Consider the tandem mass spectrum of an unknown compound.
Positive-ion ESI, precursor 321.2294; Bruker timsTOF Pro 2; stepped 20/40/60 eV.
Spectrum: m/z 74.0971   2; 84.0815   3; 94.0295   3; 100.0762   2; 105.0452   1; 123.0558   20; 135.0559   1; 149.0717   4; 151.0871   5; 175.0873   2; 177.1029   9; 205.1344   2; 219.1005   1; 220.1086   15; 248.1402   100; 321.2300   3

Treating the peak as [M+H]+ leaves a neutral of 321.2294 - 1.0073 = 320.2221 Da.
For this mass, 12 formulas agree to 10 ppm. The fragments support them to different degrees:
C15H33N2O3P -2.4 ppm, 6%
C17H28N4O2 +2.8 ppm, 100%
C12H29ClN8 +5.5 ppm, 78%
Fragment-based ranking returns C17H28N4O2; error = +2.8 ppm, RDBE = 6.
Interpretation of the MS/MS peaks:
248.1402 C13H18N3O2+, loss of C4H11N
220.1086 C11H14N3O2+, loss of C6H15N
177.1029 C10H13N2O+, loss of C7H16N2O
151.0871 C8H11N2O+, loss of C9H18N2O
123.0558 C6H7N2O+, loss of C11H22N2O
Likely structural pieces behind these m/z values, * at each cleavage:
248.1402 *C(=O)NC1CCN(c2cccc(OCC)n2)CC1
220.1086 *Oc1cccc(N2CCC(NC(*)=O)CC2)n1
123.0558 *C(=O)NC1CCN(*)CC1
What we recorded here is 1-[1-(6-ethoxypyridin-2-yl)piperidin-4-yl]-3-methyl-3-(propan-2-yl)urea, with formula C17H28N4O2 and SMILES CN(C(=O)NC1CCN(c2cccc(OCC)n2)CC1)C(C)C.
